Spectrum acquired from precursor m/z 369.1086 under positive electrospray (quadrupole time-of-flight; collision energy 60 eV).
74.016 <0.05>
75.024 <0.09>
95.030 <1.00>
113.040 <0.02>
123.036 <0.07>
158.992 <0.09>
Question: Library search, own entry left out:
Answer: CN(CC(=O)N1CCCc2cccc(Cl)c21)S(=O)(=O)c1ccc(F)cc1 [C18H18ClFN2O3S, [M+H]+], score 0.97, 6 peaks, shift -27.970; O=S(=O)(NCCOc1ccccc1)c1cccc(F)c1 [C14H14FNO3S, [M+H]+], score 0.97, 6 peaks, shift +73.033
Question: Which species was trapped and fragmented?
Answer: [M+H]+
Question: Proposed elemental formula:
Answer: C17H18F2N2O3S
Question: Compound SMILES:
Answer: CCN(C(=O)CN(C)S(=O)(=O)c1ccc(F)cc1)c1ccc(F)cc1
